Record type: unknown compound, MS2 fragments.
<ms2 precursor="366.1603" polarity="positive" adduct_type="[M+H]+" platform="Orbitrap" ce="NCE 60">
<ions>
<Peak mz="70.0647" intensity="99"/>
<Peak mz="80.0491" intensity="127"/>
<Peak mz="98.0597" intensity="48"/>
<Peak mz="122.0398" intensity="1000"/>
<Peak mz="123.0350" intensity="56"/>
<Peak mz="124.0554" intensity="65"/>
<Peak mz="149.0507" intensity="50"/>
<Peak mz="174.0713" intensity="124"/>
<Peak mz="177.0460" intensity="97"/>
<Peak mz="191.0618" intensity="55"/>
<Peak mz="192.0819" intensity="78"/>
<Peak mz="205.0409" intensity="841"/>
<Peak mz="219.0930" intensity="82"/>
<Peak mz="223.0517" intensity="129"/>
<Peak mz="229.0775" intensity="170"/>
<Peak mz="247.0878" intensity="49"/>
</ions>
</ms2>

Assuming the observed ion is [M+H]+, M is 366.1603 - 1.0073 = 365.1530 Da.
Candidate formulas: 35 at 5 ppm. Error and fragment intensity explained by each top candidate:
C16H23N5O3S +2.4 ppm, 83%
C21H20FN3O2 -2.6 ppm, 96%
C15H28ClN3O3S -2.6 ppm, 79%
C13H22ClF2N7O -3.3 ppm, 88%
C14H20FN9S -4.4 ppm, 79%
C21H20FN3O2 explains the most fragment signal, so it is taken as the formula (-2.6 ppm, 13 rings plus double bonds).
Candidate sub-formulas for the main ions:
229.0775 C13H10FN2O+, loss of C8H11NO
219.0930 C12H12FN2O+, loss of C9H9NO
205.0409 C10H6FN2O2+, loss of C11H15N
191.0618 C10H8FN2O+, loss of C11H13NO
177.0460 C9H6FN2O+, loss of C12H15NO
All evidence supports C21H20FN3O2 with the connectivity c1c(OCCC)c(C(=O)N2CCc3ccccc32)nn1-c1ccc(F)cc1.
